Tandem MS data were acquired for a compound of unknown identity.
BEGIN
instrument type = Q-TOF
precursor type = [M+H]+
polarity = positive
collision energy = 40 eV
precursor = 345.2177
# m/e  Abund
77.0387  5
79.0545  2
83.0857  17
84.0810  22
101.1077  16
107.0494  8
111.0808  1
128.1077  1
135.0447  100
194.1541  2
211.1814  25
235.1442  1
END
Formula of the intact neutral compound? C20H28N2O3
Top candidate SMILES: Cc1ccc(O)c(C(=O)N2CCC(NC(=O)C3CCCCC3)CC2)c1
